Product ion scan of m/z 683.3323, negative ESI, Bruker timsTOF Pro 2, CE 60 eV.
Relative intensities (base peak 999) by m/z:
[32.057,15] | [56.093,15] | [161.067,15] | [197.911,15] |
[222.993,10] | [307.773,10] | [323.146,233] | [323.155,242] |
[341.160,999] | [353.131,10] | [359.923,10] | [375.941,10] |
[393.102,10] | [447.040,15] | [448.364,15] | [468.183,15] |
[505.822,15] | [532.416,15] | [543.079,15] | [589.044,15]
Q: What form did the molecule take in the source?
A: [2M-H]-
Q: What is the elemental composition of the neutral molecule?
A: C18H22N4O3
Q: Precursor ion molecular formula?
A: C36H43N8O6-
Q: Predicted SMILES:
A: O=C(CN1CCCC1C(=O)O)NCc1ccccc1Cn1cccn1
